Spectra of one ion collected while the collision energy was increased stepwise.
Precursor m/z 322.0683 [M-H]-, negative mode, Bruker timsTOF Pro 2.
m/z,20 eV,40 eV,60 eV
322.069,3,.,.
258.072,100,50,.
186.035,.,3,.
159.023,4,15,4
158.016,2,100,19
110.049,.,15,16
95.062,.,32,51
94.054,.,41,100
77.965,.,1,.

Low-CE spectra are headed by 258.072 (C10H13FN3O2S-); high-CE spectra are headed by 94.054 (C5H6N2-).
{"fragments": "258.072 C10H13FN3O2S-; 159.023 C5H7N2O2S-; 95.062 C5H7N2-; 94.054 C5H6N2-", "formula": "C11H15F2N3O4S", "smiles": "Cc1n[nH]c(C)c1S(=O)(=O)N1CCC(C(=O)O)C(F)(F)C1"}
